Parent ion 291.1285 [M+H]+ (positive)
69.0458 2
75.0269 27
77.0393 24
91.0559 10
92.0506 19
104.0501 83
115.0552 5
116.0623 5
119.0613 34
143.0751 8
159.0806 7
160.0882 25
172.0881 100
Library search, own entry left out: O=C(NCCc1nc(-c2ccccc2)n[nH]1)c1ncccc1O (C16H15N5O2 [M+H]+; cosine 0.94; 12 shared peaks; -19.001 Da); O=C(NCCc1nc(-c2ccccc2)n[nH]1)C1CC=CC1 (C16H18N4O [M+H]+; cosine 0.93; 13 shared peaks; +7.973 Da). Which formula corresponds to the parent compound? C14H18N4OS. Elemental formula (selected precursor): C14H19N4OS+. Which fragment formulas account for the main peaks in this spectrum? 172.0881 C10H10N3+, 160.0882 C9H10N3+, 77.0393 C6H5+, 75.0269 C3H7S+. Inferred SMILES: CSC(C)C(=O)NCCc1nc(-c2ccccc2)n[nH]1. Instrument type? Bruker timsTOF Pro 2. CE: 60 eV.
